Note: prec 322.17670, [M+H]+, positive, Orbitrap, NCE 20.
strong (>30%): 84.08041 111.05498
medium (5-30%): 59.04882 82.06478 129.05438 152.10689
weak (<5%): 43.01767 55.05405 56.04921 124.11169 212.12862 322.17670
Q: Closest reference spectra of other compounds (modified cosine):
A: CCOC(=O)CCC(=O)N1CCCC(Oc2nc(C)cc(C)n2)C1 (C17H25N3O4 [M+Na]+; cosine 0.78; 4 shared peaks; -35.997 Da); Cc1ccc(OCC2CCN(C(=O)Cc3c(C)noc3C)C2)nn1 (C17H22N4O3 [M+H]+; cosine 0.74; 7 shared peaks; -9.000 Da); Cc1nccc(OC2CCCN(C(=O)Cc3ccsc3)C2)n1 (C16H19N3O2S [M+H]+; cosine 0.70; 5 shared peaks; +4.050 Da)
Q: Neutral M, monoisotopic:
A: 321.1689
Q: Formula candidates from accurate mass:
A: C16H29ClFNS (+0.3 ppm), C16H23N3O4 (+1.8 ppm), C9H20F5N7 (-1.9 ppm), C14H28FN3S2 (-4.5 ppm); 13 CHNOPSFCl formulas within 5 ppm
Q: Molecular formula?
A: C16H23N3O4
Q: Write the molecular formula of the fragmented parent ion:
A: C16H24N3O4+
Q: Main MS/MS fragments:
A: 152.10689 C9H14NO+; 129.05438 C6H9O3+; 111.05498 C5H7N2O+; 84.08041 C5H10N+; 82.06478 C5H8N+
Q: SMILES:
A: n1c(OC2CCN(C(=O)C(C)(C)OC(C)=O)CC2)ccnc1C
